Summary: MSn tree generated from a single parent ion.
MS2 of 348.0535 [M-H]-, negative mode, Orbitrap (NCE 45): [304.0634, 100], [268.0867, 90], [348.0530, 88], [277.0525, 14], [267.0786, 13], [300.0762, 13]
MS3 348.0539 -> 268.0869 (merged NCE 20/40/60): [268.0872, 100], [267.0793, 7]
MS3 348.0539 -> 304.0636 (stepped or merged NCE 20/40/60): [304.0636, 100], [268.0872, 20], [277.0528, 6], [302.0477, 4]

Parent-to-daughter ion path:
C19H11ClN3O2- -(CHClO2)-> C18H10N3-
C19H11ClN3O2- -(CO2)-> C18H11ClN3-
formula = C19H12ClN3O2
smiles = O=C(O)c1ccc2c(c1)nc(Nc1cccc(Cl)c1)c1ccncc12
name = Silmitasertib
